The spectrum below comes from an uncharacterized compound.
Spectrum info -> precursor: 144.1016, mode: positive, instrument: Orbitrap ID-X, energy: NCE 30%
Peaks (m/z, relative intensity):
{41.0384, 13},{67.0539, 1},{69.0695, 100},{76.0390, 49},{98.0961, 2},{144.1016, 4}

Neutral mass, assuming [M+H]+: 144.1016 - 1.0073 = 143.0943 Da.
Within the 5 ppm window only C7H13NO2 is returned (error -2.1 ppm, RDBE 2).
Reading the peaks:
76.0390 C2H6NO2+, loss of C5H8
69.0695 C5H9+, loss of glycine (C2H5NO2)
41.0384 C3H5+, loss of C4H9NO2
Rough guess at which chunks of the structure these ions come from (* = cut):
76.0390 *NCC(=O)O
69.0695 *C1CCCC1
The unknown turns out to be 2-(cyclopentylamino)acetic acid; its formula is C7H13NO2 and its SMILES is O=C(O)CNC1CCCC1.
